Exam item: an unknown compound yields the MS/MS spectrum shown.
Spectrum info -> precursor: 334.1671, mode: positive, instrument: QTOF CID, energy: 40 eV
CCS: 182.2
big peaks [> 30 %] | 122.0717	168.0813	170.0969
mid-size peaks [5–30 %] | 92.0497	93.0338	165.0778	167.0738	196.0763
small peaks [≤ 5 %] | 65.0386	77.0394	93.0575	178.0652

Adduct [M+H]+ -> M = 334.1671 - 1.0073 = 333.1598 Da
Entry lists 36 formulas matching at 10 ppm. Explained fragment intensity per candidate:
C16H20FN5O2 -0.8 ppm, 100%
C11H21ClFN9 +1.7 ppm, 98%
C19H19N5O +2.6 ppm, 100%
C11H23N7O3S +4.5 ppm, 100%
C16H23N5OS -7.5 ppm, 100%
Parsimony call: C19H19N5O (+2.6 ppm, RDBE 13) beats C16H20FN5O2, which covers the fragments equally but needs more heteroatom kinds.
Assign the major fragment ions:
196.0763 C13H10NO+, loss of C6H10N4
170.0969 C12H12N+, loss of C7H8N4O
168.0813 C12H10N+, loss of C7H10N4O
167.0738 C12H9N+, loss of C7H11N4O
165.0778 C7H9N4O+, loss of C12H11N
122.0717 C6H8N3+, loss of C13H12N2O
92.0497 C6H6N+, loss of C13H14N4O
Pieces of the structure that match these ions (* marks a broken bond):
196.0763 *C(=O)N(c1ccccc1)c1ccccc1
170.0969 *N(c1ccccc1)c1ccccc1
168.0813 *N(c1ccccc1)c1ccccc1
167.0738 *N(c1ccccc1)c1ccccc1
Taken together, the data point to O=C(NC1CCCn2ncnc21)N(c1ccccc1)c1ccccc1 (C19H19N5O).
